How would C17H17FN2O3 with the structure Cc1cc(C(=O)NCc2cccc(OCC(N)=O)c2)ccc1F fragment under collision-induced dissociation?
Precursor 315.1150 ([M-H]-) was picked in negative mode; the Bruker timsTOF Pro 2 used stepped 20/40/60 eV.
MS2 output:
<Mz>109.046 119.061 120.046 147.056 148.041 152.052 257.110 258.095 315.116</Mz>
<i>8 4 10 12 4 13 100 26 52</i>
CCS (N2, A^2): 174.5
